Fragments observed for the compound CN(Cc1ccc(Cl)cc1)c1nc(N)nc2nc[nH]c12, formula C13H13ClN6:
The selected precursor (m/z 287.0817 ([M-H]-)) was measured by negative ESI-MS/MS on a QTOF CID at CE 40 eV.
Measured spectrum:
{"msms": [[287.0812, 8], [257.0494, 18], [236.0805, 42], [231.0439, 7], [162.0693, 9], [162.0668, 28], [132.0340, 34], [132.0299, 100], [107.0366, 27], [105.0208, 10]]}
Ion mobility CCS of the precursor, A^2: 168.5
